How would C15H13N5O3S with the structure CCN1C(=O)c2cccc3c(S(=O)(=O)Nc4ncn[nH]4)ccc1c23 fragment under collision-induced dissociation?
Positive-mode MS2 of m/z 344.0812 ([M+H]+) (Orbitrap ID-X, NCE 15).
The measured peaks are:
# mass	Height
260.038	999
344.081	178
212.071	105
196.076	92
